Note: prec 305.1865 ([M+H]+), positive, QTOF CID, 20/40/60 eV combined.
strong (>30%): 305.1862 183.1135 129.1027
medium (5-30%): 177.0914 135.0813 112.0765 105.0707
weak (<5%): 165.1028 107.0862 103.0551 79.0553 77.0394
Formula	C17H24N2O3
Smiles	N1(C(=O)CCOc2ccc(C)c(C)c2)CCOC2CNCC21
